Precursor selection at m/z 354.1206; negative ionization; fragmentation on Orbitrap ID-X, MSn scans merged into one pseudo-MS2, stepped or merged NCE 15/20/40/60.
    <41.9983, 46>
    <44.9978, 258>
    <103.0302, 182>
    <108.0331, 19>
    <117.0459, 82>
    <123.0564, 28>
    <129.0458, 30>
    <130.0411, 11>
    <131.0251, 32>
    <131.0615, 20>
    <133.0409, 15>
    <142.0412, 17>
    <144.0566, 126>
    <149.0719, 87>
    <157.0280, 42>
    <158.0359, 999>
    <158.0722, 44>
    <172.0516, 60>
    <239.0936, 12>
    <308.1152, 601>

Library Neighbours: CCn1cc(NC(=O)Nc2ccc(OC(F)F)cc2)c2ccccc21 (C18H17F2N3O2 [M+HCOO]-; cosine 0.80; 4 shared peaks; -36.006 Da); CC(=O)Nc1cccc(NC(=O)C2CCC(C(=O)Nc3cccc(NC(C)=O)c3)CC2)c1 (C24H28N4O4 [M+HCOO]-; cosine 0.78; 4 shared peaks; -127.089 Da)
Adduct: [M+HCOO]-
Neutral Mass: 309.1226
Formula: C16H15N5O2
Fragments: 308.1152 C16H14N5O2-, 158.0359 C8H4N3O-, 149.0719 C8H9N2O-, 144.0566 C8H6N3-, 103.0302 C6H3N2-
Diagnostic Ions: 41.9983 = cyanate
Name: 6-[4-(2-Methoxypyridin-4-yl)-3-oxopiperazin-1-yl]pyridine-3-carbonitrile
Smiles: COc1cc(N2CCN(c3ccc(C#N)cn3)CC2=O)ccn1
